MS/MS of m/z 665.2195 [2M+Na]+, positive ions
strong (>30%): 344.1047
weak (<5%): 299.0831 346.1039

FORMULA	C15H19N3O3S
INSTRUMENT	Bruker timsTOF Pro 2
COLLISION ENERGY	40 eV
CCS	255.2
